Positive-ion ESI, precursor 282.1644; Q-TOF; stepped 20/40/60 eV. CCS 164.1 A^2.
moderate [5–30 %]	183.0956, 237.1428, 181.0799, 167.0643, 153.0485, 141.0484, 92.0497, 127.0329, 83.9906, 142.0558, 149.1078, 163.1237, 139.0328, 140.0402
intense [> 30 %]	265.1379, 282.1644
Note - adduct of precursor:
[M+H]+
Candidate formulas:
C14H23N3OS (+3.3 ppm), C13H25ClFNO2 (+4.8 ppm), C16H21F2NO (-7.1 ppm), C11H27N3OS2 (-8.6 ppm), C7H20FN9S (+8.8 ppm); 15 CHNOPSFCl formulas within 10 ppm
Provide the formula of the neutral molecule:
C14H23N3OS
Determine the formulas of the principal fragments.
265.1379 C14H21N2OS+, 237.1428 C13H21N2S+, 183.0956 C9H15N2S+, 181.0799 C9H13N2S+, 167.0643 C8H11N2S+
Enter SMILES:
CC(C)c1cnc(SC(C(N)=O)C(C)C)n1C1CC1
